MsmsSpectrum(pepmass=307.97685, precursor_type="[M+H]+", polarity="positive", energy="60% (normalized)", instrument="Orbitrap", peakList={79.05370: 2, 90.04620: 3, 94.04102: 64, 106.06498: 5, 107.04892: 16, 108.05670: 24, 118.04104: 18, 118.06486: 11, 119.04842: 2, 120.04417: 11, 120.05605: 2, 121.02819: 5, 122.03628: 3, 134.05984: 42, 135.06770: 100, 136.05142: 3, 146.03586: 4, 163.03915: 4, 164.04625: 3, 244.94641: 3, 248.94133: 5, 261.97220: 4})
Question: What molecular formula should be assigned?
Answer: C9H10INO3
Question: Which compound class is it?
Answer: Amino acids, peptides, and analogues
Question: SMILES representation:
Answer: c1(I)cc(CC(N)C(=O)O)ccc1O
Question: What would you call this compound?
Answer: 3-Iodo-L-tyrosine
Question: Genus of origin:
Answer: Homo
